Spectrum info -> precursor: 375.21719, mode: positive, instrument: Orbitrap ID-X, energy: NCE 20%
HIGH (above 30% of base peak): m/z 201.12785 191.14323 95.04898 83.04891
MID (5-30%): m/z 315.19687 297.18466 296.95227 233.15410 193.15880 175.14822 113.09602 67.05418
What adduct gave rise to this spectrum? [M+H-2H2O]+. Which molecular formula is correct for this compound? C22H34O7. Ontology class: Lipids and lipid-like molecules > Prenol lipids > Triterpenoids. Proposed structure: C=CC1(C)CC(=O)C2(O)C(C)(O1)C(OC(C)=O)C(O)C1C(C)(C)CCC(O)C12C. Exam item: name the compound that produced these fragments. forskolin. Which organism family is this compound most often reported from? Lamiaceae.
